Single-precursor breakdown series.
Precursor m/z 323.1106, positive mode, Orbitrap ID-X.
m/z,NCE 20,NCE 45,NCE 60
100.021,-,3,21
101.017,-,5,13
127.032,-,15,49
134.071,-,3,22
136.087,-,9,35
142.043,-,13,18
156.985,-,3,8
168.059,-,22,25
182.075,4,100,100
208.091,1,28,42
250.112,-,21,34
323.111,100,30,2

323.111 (C13H19N6S2+) dominates at low energy and 182.075 (C8H12N3S+) at high energy.
1. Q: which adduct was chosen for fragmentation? [M+H]+
2. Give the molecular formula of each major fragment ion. 208.091 C10H14N3S+; 182.075 C8H12N3S+; 168.059 C7H10N3S+; 142.043 C5H8N3S+; 136.087 C7H10N3+; 134.071 C7H8N3+; 127.032 C5H7N2S+; 101.017 C3H5N2S+
3. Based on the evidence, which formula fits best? C13H18N6S2
4. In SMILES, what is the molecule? CSc1nc(C)cc(N2CCN(c3nc(C)ns3)CC2)n1
